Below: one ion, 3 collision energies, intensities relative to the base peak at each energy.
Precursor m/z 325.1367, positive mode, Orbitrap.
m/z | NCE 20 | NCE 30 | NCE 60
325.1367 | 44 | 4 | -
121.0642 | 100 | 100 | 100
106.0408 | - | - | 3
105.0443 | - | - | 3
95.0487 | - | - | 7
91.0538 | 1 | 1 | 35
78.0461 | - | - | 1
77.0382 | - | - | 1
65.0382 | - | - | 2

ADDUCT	[M+H]+
FRAGMENTS	121.0642 C8H9O+; 91.0538 C7H7+
FORMULA	C19H20N2OS
SMILES	COc1ccccc1CSc1nc2c(cc1C#N)CCCCC2
